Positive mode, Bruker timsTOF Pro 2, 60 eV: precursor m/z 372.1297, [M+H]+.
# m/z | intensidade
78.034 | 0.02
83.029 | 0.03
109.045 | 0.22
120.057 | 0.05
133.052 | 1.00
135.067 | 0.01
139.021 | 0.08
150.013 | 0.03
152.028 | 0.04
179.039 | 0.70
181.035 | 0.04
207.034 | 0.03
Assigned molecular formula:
C18H18FN5OS
Resolved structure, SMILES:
Cn1ncc2c(SCC(=O)N(Cc3ccccc3F)C3CC3)ncnc21
